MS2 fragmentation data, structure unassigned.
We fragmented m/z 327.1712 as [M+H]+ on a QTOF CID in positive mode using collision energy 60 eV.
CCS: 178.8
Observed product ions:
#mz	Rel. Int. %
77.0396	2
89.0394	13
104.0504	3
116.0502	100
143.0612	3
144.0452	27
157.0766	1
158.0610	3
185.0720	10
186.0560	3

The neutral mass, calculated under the [M+H]+ assumption, is 327.1712 - 1.0073 = 326.1639 Da.
How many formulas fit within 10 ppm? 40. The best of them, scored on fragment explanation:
C12H22N8OS +0.6 ppm, 91%
C19H22N2O3 +2.7 ppm, 99%
C13H23N6O2P +5.9 ppm, 92%
C12H19FN8O2 +7.4 ppm, 91%
C19H22N2O3 explains the most fragment signal, so it is taken as the formula (+2.7 ppm, 10 rings plus double bonds).
Interpreting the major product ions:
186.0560 C11H8NO2+, loss of C8H15NO
185.0720 C11H9N2O+, loss of C8H14O2
158.0610 C10H8NO+, loss of C9H15NO2
144.0452 C9H6NO+, loss of C10H17NO2
143.0612 C9H7N2+, loss of C10H16O3
116.0502 C8H6N+, loss of C11H17NO3
104.0504 C7H6N+, loss of C12H17NO3
Give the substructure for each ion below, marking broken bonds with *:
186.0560 *C(=O)c1nc(-c2ccccc2)oc1C
158.0610 *c1nc(-c2ccccc2)oc1C
144.0452 *c1nc(-c2ccccc2)oc1*
Identified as c1ccccc1-c1nc(C(=O)N2CCOC3CCCCC32)c(C)o1 (molecular formula C19H22N2O3).
